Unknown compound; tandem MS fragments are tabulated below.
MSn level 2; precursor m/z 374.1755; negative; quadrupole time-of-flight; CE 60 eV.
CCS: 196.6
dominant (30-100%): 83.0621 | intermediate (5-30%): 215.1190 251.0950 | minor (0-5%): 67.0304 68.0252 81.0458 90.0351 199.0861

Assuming [M-H]-, subtracting the adduct gives 374.1755 + 1.0073 = 375.1828 Da for the neutral.
For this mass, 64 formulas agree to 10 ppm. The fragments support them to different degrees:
C19H26ClN5O +0.5 ppm, 100%
C18H26N5O2P +1.0 ppm, 100%
C20H21N7O +5.4 ppm, 100%
Fragments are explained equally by C19H26ClN5O and C20H21N7O; identified formula C19H26ClN5O (+0.5 ppm, RDBE 9).
Fragment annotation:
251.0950 C13H16ClN2O-, loss of C6H9N3
215.1190 C13H15N2O-, loss of C6H10ClN3
68.0252 C2H2N3-, loss of C17H23ClN2O
67.0304 C3H3N2-, loss of C16H22ClN3O
Each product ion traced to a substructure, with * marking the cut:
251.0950 *Nc1ccc(C(=O)N2CCCCC2C)c(Cl)c1
215.1190 *Nc1ccc(C(=O)N2CCCCC2C)c(*)c1
68.0252 *c1ncnn1*
Note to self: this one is CC1CCCCN1C(=O)c1ccc(NCc2ncnn2C(C)C)cc1Cl, C19H26ClN5O.
